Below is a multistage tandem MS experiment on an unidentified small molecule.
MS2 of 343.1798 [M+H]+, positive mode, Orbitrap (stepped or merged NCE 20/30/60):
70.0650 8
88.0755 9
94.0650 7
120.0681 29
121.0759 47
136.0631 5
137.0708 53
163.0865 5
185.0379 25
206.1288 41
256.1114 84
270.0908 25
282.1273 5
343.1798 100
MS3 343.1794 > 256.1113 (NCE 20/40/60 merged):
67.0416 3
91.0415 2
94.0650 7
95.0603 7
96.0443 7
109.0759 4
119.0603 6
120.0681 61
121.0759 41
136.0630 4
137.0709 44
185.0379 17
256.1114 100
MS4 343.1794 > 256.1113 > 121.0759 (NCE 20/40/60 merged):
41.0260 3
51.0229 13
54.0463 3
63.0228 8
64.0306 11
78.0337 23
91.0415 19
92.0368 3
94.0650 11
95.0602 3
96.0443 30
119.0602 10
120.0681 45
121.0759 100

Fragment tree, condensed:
C15H27N4O3S+ -(C4H9NO)-> C11H18N3O2S+ -(C4H9NO2S)-> C7H9N2+
Molecular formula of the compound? C15H26N4O3S. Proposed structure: C(O)CN1CCN(c2ccc(S(=O)(=O)N(CC)CC)cn2)CC1.
